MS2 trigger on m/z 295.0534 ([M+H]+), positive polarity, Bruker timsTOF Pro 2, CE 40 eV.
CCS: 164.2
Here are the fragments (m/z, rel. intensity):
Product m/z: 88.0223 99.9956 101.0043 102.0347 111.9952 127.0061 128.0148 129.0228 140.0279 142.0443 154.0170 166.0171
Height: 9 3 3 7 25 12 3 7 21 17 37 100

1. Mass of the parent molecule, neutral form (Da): 294.0454
2. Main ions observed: 166.0171 C7H5ClN3+, 154.0170 C6H5ClN3+, 140.0279 C5H6N3S+
3. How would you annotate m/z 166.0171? C7H5ClN3+
4. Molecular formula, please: C11H11ClN6S
5. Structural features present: aniline nitrogen, pyridine, aryl chloride
6. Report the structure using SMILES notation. CCc1nsc(NCc2nnc3ccc(Cl)cn23)n1
